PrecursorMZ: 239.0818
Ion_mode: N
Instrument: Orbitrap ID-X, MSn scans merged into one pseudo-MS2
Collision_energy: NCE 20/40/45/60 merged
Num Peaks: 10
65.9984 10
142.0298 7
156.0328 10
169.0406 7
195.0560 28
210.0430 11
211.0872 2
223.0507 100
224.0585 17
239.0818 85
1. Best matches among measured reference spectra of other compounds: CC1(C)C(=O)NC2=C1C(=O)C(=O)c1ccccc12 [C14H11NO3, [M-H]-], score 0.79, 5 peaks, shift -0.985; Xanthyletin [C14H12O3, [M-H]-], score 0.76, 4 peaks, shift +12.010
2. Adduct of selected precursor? [M-H]-
3. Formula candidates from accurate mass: C6H16N4O4S (-0.6 ppm), C7H9FN8O (+3.1 ppm), C14H12N2O2 (-3.3 ppm), C6H14ClFN6O (-4.5 ppm); 7 CHNOPSFCl formulas within 5 ppm
4. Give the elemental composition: C14H12N2O2
5. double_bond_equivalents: 10
6. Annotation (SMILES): CC(C)c1nc2c([nH]1)C(=O)C(=O)c1ccccc1-2
